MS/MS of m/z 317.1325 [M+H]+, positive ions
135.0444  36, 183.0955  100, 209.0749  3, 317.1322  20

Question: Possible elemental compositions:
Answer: C9H22ClFN6OS (+1.2 ppm), C17H20N2O2S (+2.1 ppm), C16H25ClO2S (-3.7 ppm), C11H22F2N2O4S (-5.1 ppm), C10H25N2O5PS (+9.6 ppm); 52 CHNOPSFCl formulas within 10 ppm
Question: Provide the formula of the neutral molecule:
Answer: C17H20N2O2S
Question: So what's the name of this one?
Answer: 5-methyl-2-[4-(5-methyl-1,3-thiazol-2-yl)piperidine-1-carbonyl]phenol
Question: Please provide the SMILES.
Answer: Cc1ccc(C(=O)N2CCC(c3ncc(C)s3)CC2)c(O)c1
Question: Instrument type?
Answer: Bruker timsTOF Pro 2
Question: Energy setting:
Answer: 20 eV
Question: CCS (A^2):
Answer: 171.5
